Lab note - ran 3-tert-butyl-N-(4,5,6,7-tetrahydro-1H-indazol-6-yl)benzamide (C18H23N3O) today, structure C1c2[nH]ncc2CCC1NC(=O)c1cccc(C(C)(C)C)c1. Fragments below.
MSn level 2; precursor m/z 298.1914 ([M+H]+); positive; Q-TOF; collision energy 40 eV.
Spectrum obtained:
94.066=78
121.077=1000
161.097=51
